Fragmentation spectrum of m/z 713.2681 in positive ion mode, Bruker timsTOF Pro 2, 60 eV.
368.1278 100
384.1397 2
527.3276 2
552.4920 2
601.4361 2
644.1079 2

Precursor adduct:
[2M+Na]+
Which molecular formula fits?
C19H20FNO4
